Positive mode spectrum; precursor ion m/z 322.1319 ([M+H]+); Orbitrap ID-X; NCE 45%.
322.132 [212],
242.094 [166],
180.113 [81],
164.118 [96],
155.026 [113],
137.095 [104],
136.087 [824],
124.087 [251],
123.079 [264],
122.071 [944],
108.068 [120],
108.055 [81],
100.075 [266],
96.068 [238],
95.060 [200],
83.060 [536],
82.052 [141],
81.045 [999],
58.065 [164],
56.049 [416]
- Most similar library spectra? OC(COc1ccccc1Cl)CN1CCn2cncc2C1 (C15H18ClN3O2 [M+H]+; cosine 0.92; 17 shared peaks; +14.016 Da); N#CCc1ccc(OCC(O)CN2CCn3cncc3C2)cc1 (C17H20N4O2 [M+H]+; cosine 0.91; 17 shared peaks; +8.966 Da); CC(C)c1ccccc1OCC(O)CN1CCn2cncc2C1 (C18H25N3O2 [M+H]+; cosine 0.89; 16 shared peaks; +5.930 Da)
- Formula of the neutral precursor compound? C16H20ClN3O2
- Determine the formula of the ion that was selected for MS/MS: C16H21ClN3O2+
- Structure, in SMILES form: Cc1ccc(Cl)c(OCC(O)CN2CCn3cncc3C2)c1
